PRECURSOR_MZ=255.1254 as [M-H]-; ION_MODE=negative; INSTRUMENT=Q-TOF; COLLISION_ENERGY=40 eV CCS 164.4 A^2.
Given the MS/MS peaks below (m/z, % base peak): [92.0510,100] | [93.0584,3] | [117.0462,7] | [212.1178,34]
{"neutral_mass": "256.1324", "precursor_ion": "C14H15N4O-", "fragments": "212.1178 C13H14N3-, 117.0462 C7H5N2-", "neutral_losses": "CHNO (isocyanic acid) to 212.1178", "formula": "C14H16N4O", "rdbe": "9", "groups": "urea; benzene ring; pyrazole", "smiles": "Cc1c(C2CC2)nn(-c2ccccc2)c1NC(N)=O"}
